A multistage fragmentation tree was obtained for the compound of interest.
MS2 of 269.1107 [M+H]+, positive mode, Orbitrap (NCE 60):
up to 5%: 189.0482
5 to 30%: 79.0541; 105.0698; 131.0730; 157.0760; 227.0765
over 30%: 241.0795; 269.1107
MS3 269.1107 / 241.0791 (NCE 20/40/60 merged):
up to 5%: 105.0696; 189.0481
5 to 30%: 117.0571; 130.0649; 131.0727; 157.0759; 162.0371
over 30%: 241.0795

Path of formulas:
C16H17N2S+, minus C2H4 gives C14H13N2S+
Q: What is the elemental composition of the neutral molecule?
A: C16H16N2S
Q: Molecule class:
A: Azoles / Imidazoles
Q: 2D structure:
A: C1CCCc2c1sc1nc(-c3ccc(C)cc3)cn21
Q: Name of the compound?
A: Pifithrin-Beta
